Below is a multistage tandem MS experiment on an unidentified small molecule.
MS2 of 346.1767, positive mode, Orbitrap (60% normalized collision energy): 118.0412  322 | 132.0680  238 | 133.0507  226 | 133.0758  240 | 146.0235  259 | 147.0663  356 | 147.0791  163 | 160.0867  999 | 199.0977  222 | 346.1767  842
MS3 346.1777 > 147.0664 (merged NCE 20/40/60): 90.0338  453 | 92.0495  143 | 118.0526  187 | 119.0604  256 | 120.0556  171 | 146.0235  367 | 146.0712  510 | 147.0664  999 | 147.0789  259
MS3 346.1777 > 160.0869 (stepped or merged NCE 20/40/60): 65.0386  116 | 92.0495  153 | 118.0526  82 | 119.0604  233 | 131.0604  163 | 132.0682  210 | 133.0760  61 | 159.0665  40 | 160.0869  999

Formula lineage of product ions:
C19H20N7+ -(C12H13N3)-> C7H7N4+
C19H20N7+ -(C10H10N4)-> C9H10N3+
Identify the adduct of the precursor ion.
[M+H]+
What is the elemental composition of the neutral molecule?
C19H19N7
Canonical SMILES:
Cn1c(N2CC3CN(c4nccc(C#N)n4)CC3C2)nc2ccccc21
